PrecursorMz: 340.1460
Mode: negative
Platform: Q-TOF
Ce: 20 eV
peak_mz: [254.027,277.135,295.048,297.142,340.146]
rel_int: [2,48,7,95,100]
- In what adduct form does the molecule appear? [M-H]-
- Formulas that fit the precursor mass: C12H28N3O4PS (-1.6 ppm), C19H20FN3O2 (-2.0 ppm), C10H22F2N7O2P (-2.3 ppm); 43 CHNOPSFCl formulas within 10 ppm
- Identify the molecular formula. C19H20FN3O2
- Parent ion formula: C19H19FN3O2-
- Formula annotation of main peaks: 297.142 C18H18FN2O-, 277.135 C18H17N2O-
- Can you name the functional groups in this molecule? amide, urea, benzene ring, pyrrolidine, aryl fluoride
- Compound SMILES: NC(=O)Nc1cccc(C(=O)N2CCCC2Cc2ccc(F)cc2)c1
- What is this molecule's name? (3-{2-[(4-fluorophenyl)methyl]pyrrolidine-1-carbonyl}phenyl)urea
